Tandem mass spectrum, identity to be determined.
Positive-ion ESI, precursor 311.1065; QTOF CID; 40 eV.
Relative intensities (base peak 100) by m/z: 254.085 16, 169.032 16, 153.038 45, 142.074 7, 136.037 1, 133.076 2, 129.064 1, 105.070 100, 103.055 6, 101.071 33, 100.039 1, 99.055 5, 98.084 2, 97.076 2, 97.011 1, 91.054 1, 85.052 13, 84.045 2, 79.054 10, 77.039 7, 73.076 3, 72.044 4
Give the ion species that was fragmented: [M+H]+. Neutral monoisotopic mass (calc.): 310.0987. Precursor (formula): C14H19N2O4S+. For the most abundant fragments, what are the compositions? 254.085 C12H16NO3S+, 169.032 C8H9O2S+, 153.038 C8H9OS+, 105.070 C8H9+, 101.071 C4H9N2O+. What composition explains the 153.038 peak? C8H9OS+. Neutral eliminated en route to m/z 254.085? C2H3NO. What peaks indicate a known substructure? 77.039 = phenyl. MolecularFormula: C14H18N2O4S. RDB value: 7. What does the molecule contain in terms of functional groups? amide; lactam; benzene ring; piperazine. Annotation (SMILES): Cc1ccc(S(=O)(=O)CC(=O)N2CCNC(=O)C2)cc1C. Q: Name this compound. 4-[2-(3,4-dimethylbenzenesulfonyl)acetyl]piperazin-2-one.
